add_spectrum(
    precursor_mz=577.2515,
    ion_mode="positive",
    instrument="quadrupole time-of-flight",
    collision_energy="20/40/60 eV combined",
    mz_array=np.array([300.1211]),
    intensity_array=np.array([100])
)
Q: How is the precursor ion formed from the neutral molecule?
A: [2M+Na]+
Q: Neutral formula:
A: C15H19NO4
Q: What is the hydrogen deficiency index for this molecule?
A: 7
